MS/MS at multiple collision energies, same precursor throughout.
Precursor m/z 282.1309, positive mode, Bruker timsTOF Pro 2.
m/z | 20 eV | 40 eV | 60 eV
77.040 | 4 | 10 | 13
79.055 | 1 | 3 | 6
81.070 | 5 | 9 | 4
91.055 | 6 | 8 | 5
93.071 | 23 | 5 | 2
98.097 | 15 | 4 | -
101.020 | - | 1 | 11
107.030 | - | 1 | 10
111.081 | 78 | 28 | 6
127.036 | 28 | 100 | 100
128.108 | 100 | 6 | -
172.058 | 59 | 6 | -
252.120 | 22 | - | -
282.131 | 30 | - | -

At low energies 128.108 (C7H14NO+) dominates the spectrum; 127.036 (C7H5F2+) does so at high energies.
{"adduct": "[M+H]+", "formula": "C15H17F2NO2", "smiles": "C12(CCOCC1)CC2NC(=O)Cc1cccc(F)c1F"}
